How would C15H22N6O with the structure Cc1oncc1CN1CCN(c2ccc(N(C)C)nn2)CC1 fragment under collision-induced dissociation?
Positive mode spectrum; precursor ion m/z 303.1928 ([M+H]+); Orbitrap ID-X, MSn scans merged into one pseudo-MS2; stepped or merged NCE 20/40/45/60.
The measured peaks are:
  303.193 = 100.0 C15H23N6O+
  208.156 = 61.8 C10H18N5+
  165.113 = 80.4 C8H13N4+
  163.098 = 6.4 C8H11N4+
  151.098 = 24.5 C7H11N4+
  149.082 = 7.8 C7H9N4+
  139.098 = 7.8 C6H11N4+
  138.090 = 16.7 C6H10N4+
  122.071 = 29.0 C6H8N3+
  109.063 = 37.5 C5H7N3+
  96.044 = 6.4 C5H6NO+
  80.049 = 9.4 C5H6N+
  79.029 = 5.4 C4H3N2+
  54.034 = 11.6 C3H4N+
  53.039 = 4.6 C4H5+
  44.049 = 11.7 C2H6N+
